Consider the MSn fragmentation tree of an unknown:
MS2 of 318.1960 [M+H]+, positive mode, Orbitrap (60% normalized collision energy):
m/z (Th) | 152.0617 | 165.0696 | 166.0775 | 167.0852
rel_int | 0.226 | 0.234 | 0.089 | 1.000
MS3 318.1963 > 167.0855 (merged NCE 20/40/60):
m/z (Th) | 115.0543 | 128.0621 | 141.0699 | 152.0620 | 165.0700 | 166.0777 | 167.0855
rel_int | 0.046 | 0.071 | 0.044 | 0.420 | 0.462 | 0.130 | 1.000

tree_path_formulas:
C21H24N3+ -(C8H13N3)-> C13H11+
FORMULA: C21H23N3
SMILES: Cc1cnn(CC2CN(C(c3ccccc3)c3ccccc3)C2)c1
